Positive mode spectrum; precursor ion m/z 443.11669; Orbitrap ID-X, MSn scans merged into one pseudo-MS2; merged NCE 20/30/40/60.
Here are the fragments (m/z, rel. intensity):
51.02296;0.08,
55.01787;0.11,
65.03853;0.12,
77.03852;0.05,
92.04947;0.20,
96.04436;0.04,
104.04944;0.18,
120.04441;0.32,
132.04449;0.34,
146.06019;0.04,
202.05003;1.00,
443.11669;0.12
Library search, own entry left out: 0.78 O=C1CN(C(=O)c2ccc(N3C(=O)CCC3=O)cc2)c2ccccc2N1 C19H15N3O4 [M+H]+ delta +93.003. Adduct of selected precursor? [M+H]+. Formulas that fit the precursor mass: C25H11FN8 (+0.8 ppm), C24H18N4O3S (-1.2 ppm), C26H19ClN2O3 (+2.2 ppm); 157 CHNOPSFCl formulas within 5 ppm. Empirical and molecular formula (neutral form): C24H18N4O3S. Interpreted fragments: 202.05003 C11H8NO3+, 132.04449 C8H6NO+, 120.04441 C7H6NO+. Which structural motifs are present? amide; imide; benzene ring; pyridine; thiazole. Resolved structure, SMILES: O=C(c1ccc(N2C(=O)CCC2=O)cc1)N(Cc1ccccn1)c1nc2ccccc2s1.
